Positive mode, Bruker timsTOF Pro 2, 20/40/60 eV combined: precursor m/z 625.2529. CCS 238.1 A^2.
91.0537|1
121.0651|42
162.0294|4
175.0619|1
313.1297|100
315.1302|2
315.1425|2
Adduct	[2M+H]+
Formula	C16H16N4O3
Smiles	O(C)c1cccc(CN(C)C(=O)c2cnc3[nH]c(=O)[nH]c3c2)c1
Name	N-[(3-methoxyphenyl)methyl]-N-methyl-2-oxo-1H,2H,3H-imidazo[4,5-b]pyridine-6-carboxamide
